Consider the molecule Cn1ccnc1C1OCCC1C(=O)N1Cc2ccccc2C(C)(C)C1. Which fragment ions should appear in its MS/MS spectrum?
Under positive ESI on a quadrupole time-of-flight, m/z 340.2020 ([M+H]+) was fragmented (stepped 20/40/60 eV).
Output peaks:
91.0544/5 (C7H7+)
105.0702/4 (C8H9+)
111.0558/7 (C5H7N2O+)
117.0702/9 (C9H9+)
130.0783/4 (C10H10+)
133.0763/4 (C8H9N2+)
135.0924/4 (C8H11N2+)
145.1017/25 (C11H13+)
179.0822/61 (C9H11N2O2+)
181.0977/6 (C9H13N2O2+)
188.1075/4 (C12H14NO+)
340.2032/100 (C20H26N3O2+)
